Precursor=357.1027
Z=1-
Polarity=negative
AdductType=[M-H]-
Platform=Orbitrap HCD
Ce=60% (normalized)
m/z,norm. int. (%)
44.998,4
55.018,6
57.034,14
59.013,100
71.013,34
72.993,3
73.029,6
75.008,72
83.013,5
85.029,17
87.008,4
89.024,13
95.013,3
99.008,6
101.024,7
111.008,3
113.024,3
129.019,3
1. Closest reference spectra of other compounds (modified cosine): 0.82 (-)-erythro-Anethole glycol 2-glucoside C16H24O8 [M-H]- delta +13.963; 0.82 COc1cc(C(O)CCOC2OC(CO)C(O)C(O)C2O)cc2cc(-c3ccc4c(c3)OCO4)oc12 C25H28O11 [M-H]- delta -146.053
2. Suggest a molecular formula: C12H22O12
3. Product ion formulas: 85.029 C4H5O2-; 75.008 C2H3O3-; 71.013 C3H3O2-; 59.013 C2H3O2-; 57.034 C3H5O-
4. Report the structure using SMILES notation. OCC1OC(OC(C(O)CO)C(O)C(O)C(=O)O)C(O)C(O)C1O
5. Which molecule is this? Lactobionic acid
